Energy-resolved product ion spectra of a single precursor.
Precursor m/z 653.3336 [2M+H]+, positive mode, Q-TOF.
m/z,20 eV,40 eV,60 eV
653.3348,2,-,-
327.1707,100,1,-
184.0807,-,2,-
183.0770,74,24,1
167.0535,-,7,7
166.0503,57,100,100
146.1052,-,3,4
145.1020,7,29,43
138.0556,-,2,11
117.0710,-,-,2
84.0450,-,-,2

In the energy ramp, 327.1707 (C19H23N2O3+) starts as the base peak and 166.0503 (C8H8NO3+) ends as it.
Question: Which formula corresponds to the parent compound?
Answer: C19H22N2O3
Question: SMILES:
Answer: Cc1cc(O)cc(=O)n1CC(=O)NC1(C)CCCc2ccccc21
